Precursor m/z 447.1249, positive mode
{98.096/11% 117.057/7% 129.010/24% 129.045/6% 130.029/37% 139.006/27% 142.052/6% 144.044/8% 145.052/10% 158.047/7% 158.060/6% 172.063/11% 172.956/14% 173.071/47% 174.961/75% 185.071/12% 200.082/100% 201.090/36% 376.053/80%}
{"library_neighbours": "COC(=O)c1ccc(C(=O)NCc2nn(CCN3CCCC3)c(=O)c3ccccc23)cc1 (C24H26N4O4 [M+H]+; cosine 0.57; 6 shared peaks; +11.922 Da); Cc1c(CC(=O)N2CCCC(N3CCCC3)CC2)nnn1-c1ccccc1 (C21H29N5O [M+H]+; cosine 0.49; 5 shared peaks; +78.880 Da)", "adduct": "[M+H]+", "neutral_mass": "446.1179", "candidate_formulas": "C21H23ClN4O3S (-0.7 ppm), C18H24ClFN4O4S (-3.3 ppm), C18H30Cl2F2N2S2 (-4.3 ppm), C14H28ClN4O6PS (+4.6 ppm); 159 CHNOPSFCl formulas within 5 ppm", "formula": "C21H23ClN4O3S", "rdbe": "12", "smiles": "C(CN1CCCC1)n1nc(CNS(=O)(=O)c2cccc(Cl)c2)c2ccccc2c1=O", "instrument": "Orbitrap ID-X", "collision_energy": "60% (normalized)"}
